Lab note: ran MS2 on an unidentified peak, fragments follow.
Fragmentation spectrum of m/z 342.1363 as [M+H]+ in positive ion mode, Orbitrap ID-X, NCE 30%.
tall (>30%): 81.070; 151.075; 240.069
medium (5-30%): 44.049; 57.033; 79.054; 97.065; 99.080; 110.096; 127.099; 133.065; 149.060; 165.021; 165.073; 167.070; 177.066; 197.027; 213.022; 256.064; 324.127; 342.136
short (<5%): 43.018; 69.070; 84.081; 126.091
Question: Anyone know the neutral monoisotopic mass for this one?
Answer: 341.1297
Question: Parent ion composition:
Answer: C16H24NO5S+
Question: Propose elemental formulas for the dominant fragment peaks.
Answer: 240.069 C11H14NO3S+; 151.075 C9H11O2+; 81.070 C6H9+
Question: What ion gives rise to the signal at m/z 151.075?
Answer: C9H11O2+
Question: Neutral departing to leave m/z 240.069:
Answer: C5H10O2
Question: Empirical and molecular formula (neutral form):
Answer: C16H23NO5S
Question: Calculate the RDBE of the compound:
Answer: 6
Question: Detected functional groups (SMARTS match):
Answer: carboxylic acid; sulfonamide; benzene ring
Question: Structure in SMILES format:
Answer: Cc1cc(C(=O)O)cc(S(=O)(=O)N(C)CC2CCCOC2)c1C
